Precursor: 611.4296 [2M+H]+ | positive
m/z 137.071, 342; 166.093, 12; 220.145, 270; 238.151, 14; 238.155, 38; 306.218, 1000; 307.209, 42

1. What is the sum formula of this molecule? C17H27N3O2
2. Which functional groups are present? amide; piperidine; imidazole
3. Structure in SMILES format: C1(OC2CCCC2)CCN(C(=O)c2cn(C(C)C)cn2)CC1
4. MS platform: Bruker timsTOF Pro 2
5. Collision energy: stepped 20/40/60 eV
6. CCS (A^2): 275.6
